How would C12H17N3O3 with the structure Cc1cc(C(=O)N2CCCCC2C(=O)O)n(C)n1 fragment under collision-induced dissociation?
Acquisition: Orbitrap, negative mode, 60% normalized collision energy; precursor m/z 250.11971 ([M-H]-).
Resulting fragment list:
+++, over 30%: 54.03440 [C3H4N-] | ++, 5 to 30%: 95.06093 [C5H7N2-] 108.04491 [C6H6NO-] 110.06057 [C6H8NO-] | +, up to 5%: 52.01878 [C3H2N-] 81.04514 [C4H5N2-]
